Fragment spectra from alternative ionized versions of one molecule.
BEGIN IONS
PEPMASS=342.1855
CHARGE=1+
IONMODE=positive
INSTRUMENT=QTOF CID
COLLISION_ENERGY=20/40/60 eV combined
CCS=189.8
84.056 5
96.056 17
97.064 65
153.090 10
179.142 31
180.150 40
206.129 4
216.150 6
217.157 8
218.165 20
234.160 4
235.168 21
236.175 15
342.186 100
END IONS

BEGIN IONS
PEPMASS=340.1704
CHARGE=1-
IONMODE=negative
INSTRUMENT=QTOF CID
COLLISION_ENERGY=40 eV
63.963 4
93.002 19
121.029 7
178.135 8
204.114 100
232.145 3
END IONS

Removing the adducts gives 341.1782 from 342.1855 as [M+H]+; 341.1777 from 340.1704 as [M-H]-.
{"formula": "C16H27N3O3S", "fragments": "from the [M-H]- precursor, 204.114 C11H14N3O-, 178.135 C10H16N3-, 93.002 C2H5O2S-, 63.963 O2S-", "smiles": "CC(C)S(=O)(=O)C(C)C(=O)Nc1cc(CC2CCCCC2)n[nH]1", "name": "N-[3-(cyclohexylmethyl)-1H-pyrazol-5-yl]-2-(propane-2-sulfonyl)propanamide"}
